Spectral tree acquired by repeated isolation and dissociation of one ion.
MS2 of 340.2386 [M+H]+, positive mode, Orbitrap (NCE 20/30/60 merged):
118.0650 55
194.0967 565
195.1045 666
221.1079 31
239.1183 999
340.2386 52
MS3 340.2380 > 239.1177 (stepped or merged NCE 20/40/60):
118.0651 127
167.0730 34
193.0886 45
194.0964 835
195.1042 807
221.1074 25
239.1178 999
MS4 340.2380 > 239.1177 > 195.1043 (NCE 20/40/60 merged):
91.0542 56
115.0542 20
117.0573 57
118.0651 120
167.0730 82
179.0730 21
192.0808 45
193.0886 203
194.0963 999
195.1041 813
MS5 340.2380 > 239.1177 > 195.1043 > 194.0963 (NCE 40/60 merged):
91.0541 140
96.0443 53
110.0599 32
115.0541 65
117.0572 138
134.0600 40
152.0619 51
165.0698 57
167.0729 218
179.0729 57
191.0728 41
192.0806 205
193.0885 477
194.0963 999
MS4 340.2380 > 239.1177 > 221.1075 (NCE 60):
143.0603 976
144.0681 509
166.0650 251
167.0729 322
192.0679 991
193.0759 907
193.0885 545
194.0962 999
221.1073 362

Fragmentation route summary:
C21H30N3O+ -(C6H15N)-> C15H15N2O+ -(CH2NO)-> C14H13N+ -(H)-> C14H12N+
C21H30N3O+ -(C6H15N)-> C15H15N2O+ -(H2O)-> C15H13N2+
What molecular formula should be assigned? C21H29N3O. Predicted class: Pheniramines. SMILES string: CC(C)N(CCC(C(N)=O)(c1ccccc1)c1ccccn1)C(C)C. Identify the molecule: disopyramide.
